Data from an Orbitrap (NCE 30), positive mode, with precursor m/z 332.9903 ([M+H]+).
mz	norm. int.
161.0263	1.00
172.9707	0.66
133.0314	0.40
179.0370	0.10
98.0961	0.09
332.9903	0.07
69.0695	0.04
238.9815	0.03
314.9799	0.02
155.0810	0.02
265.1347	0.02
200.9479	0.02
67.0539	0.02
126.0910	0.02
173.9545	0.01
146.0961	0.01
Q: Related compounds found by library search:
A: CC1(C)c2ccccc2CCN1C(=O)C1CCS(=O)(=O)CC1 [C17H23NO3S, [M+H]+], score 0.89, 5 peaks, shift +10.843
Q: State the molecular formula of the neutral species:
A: C11H13BrN2O3S
Q: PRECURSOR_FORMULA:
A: C11H14BrN2O3S+
Q: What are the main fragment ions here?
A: 172.9707 C5H6BrN2+, 161.0263 C6H9O3S+, 133.0314 C5H9O2S+, 69.0695 C5H9+
Q: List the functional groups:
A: amide; sulfone; pyridine; aryl bromide
Q: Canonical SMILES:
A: O=C(CC1CCS(=O)(=O)C1)Nc1ccc(Br)cn1
